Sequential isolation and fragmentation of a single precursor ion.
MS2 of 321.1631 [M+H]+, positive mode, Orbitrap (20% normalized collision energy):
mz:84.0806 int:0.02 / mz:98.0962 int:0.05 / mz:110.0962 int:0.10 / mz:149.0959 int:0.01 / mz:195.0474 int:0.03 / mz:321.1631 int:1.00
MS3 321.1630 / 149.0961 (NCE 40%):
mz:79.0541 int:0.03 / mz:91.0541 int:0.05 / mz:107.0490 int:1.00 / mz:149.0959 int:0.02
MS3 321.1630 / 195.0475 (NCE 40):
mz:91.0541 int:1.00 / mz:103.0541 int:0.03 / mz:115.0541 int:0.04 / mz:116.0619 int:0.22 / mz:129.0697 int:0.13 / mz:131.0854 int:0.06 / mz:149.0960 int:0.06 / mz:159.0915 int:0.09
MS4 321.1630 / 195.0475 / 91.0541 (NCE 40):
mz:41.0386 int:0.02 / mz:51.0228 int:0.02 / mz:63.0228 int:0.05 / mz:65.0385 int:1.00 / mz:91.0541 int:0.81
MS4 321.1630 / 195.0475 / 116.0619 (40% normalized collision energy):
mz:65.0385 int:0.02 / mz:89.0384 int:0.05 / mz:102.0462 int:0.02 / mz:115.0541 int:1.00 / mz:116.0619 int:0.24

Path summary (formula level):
C17H25N2O2S+, minus C7H14N2 gives C10H11O2S+, minus C3H4O2S gives C7H7+
C17H25N2O2S+, minus C7H14N2 gives C10H11O2S+, minus CH3O2S gives C9H8+
Q: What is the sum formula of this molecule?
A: C17H24N2O2S
Q: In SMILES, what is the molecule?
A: O=S(=O)(c1ccc2c(c1)CCCC2)N1CC(N2CCCC2)C1
